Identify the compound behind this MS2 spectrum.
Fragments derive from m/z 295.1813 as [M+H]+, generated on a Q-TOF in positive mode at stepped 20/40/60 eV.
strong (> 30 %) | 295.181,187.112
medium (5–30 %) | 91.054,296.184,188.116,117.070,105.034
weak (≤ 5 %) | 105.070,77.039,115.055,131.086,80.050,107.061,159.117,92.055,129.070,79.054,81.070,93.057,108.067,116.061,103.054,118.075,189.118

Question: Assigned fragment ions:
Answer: 187.112 C13H15O+, 131.086 C10H11+, 117.070 C9H9+, 115.055 C9H7+, 105.070 C8H9+, 105.034 C7H5O+, 91.054 C7H7+, 77.039 C6H5+
Question: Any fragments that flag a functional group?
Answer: 105.034 = benzoyl; 91.054 = benzyl/tropylium; 77.039 = phenyl
Question: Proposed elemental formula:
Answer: C19H22N2O
Question: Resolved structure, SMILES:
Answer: c1cc(C2CCCCC2)ccc1C(=O)NCc1ccncc1
